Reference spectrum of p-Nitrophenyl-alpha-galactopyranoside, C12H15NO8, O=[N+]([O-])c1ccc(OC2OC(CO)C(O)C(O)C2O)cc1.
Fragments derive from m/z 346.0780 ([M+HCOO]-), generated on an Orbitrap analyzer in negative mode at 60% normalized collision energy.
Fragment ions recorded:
M/Z|Abundance [%]|assignment
44.998|35.9|CHO2-
108.021|21.1|C6H4O2-
138.019|100.0|C6H4NO3-
